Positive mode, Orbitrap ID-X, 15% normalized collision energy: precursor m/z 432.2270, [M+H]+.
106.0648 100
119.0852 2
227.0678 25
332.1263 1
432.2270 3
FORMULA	C22H25N9O
GROUPS	amide; tertiary amine; benzene ring; piperazine; pyrazole; pyrimidine
SMILES	CN1CCN(Cc2ccc(NC(=O)c3[nH]ncc3Nc3ncnc4[nH]ccc34)cc2)CC1
